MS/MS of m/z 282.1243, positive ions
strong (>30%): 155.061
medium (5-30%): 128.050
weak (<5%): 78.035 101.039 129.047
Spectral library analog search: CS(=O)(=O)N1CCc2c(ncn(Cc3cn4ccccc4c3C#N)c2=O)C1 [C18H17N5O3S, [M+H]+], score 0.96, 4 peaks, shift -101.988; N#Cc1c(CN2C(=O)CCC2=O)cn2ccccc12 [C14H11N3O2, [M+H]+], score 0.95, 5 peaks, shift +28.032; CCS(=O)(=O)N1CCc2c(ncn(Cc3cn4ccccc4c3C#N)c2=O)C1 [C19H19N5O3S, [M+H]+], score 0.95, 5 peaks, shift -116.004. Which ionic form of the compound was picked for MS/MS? [M+H]+. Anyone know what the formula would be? C16H15N3O2. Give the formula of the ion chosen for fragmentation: C16H16N3O2+. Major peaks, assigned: 155.061 C10H7N2+, 128.050 C9H6N+. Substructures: imide; nitrile; pyridine. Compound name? 2-[(3,3-dimethyl-2,5-dioxopyrrolidin-1-yl)methyl]indolizine-1-carbonitrile. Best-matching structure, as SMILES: CC1(C)CC(=O)N(Cc2cn3ccccc3c2C#N)C1=O. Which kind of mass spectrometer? Bruker timsTOF Pro 2. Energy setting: 40 eV. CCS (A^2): 167.4.
